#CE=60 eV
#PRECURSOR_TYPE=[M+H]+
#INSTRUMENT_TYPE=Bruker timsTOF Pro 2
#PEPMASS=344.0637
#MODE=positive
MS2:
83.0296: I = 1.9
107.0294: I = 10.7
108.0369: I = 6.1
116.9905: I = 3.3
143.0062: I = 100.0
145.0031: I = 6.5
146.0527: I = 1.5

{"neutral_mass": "343.0558", "precursor_ion": "C14H16ClFN3O2S+", "fragments": "143.0062 C7H5ClF+; 108.0369 C7H5F+; 107.0294 C7H4F+", "formula": "C14H15ClFN3O2S", "rdbe": "8", "groups": "amide, methoxy, benzene ring, aryl fluoride, aryl chloride", "smiles": "COCCN(Cc1ccc(F)cc1Cl)C(=O)c1snnc1C"}
